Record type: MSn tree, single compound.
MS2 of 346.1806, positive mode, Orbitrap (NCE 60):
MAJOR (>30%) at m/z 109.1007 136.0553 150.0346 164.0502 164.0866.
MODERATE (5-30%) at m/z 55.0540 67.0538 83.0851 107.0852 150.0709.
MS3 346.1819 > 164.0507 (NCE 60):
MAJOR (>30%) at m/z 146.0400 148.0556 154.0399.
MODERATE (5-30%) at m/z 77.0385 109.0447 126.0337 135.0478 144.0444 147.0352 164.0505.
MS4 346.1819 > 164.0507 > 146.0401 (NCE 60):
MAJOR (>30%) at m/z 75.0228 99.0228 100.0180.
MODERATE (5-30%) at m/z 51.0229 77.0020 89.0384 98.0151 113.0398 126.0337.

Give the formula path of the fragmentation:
C20H25FNO3+ -(C11H18O2)-> C9H7FNO+ -(H2O)-> C9H5FN+
{"adduct": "[M+H]+", "formula": "C20H24FNO3", "name": "1-[(6-fluoro-2-methyl-3,4-dihydro-1(2H)-quinolinyl)carbonyl]-4,7,7-trimethyl-2-oxabicyclo[2.2.1]heptan-3-one", "smiles": "CC1CCc2cc(F)ccc2N1C(=O)C12CCC(C)(C(=O)O1)C2(C)C"}
